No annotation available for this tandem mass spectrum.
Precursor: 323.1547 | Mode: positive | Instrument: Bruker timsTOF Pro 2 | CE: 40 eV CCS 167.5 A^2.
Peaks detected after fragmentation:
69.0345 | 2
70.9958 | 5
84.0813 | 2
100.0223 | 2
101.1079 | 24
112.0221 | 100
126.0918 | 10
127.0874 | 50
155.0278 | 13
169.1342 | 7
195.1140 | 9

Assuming [M+H]+, subtracting the adduct gives 323.1547 - 1.0073 = 322.1474 Da for the neutral.
At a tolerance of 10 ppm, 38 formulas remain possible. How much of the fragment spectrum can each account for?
C12H23FN4O3S -0.2 ppm, 100%
C13H27N2O3PS -1.8 ppm, 100%
C15H22N4O2S +3.3 ppm, 100%
C12H20F2N4O4 +6.7 ppm, 97%
C14H21F3N2O3 -9.3 ppm, 97%
Coverage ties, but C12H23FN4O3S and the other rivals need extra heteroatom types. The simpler C15H22N4O2S is right (+3.3 ppm; RDBE 7).
Diagnostic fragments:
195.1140 C10H15N2O2+, loss of C5H8N2S
169.1342 C9H17N2O+, loss of C6H6N2OS
155.0278 C6H7N2OS+, loss of C9H16N2O
127.0874 C6H11N2O+, loss of C9H12N2OS
126.0918 C7H12NO+, loss of C8H11N3OS
112.0221 C5H6NS+, loss of C10H17N3O2
101.1079 C5H13N2+, loss of C10H10N2O2S
Our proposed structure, Cc1ncc(CNC(=O)N2CCCN(C(=O)C3CC3)CC2)s1, matches the formula C15H22N4O2S.
